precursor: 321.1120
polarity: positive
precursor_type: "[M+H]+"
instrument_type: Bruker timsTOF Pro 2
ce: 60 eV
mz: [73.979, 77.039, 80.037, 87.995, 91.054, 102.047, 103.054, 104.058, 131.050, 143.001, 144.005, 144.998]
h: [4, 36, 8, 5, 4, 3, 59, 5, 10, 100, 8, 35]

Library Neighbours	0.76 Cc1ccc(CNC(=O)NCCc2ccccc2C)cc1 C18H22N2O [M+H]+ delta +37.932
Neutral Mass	320.1040
Formula	C15H17ClN4O2
Fragments	143.001 C5H4ClN2O+, 103.054 C8H7+, 77.039 C6H5+
Smiles	C(=O)(NCCc1cccc(C(=O)NC)c1)c1nn(C)cc1Cl
